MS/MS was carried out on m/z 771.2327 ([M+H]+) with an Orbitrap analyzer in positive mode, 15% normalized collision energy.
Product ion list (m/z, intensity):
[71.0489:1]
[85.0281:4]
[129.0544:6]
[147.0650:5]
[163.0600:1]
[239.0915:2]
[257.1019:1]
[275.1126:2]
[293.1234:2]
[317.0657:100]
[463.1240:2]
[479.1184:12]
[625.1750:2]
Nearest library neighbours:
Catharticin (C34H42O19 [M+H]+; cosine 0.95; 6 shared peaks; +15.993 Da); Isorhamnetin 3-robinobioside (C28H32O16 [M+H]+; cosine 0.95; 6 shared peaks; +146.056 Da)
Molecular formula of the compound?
C34H42O20
Fragment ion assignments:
479.1184 C22H23O12+, 317.0657 C16H13O7+, 129.0544 C6H9O3+
Ontology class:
Flavonoids / Flavonoid glycosides
Resolved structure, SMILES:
c12c(O)cc(O)cc1oc(-c1ccc(O)c(OC)c1)c(OC1OC(COC3OC(C)C(O)C(O)C3O)C(O)C(O)C1OC1OC(C)C(O)C(O)C1O)c2=O
Common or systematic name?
Typhaneoside
